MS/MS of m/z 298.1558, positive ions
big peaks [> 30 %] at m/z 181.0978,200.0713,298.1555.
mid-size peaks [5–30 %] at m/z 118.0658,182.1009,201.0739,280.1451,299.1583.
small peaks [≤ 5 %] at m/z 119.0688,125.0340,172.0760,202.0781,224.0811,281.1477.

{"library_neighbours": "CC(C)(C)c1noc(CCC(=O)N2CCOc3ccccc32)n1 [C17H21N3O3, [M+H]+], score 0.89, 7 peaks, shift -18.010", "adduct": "[M+H]+", "neutral_mass": "297.1477", "candidate_formulas": "C17H19N3O2 (+2.7 ppm), C15H24NO3P (-2.9 ppm), C9H23N5O4S (+4.9 ppm); 21 CHNOPSFCl formulas within 10 ppm", "formula": "C17H19N3O2", "precursor_ion": "C17H20N3O2+", "fragments": "280.1451 C17H18N3O+; 181.0978 C9H13N2O2+; 172.0760 C11H10NO+; 125.0340 C5H5N2O2+; 118.0658 C8H8N+", "neutral_losses": "H2O (water) to 280.1451", "rdbe": "10", "smiles": "C#Cc1cccc(NC(=O)CCc2nc(C(C)(C)C)no2)c1", "instrument": "Bruker timsTOF Pro 2", "collision_energy": "20 eV", "ccs": "177.5"}
